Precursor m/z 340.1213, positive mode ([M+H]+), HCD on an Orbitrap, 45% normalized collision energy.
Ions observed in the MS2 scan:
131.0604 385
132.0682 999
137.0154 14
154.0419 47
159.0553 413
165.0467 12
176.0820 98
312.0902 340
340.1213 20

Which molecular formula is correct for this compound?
C19H18ClN3O
Structure, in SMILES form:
O=C(Cc1c[nH]c2ncccc12)NC1(c2ccc(Cl)cc2)CCC1
